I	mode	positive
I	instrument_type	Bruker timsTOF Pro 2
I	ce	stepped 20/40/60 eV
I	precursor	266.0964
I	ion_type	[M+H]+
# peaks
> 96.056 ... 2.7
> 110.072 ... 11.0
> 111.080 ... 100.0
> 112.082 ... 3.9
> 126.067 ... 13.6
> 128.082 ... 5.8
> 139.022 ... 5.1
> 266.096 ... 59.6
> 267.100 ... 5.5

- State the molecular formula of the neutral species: C12H15N3O2S
- Substructures: benzene ring
- Annotated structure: n1nc(CS(=O)(=O)c2ccc(C)cc2)n(C)c1C
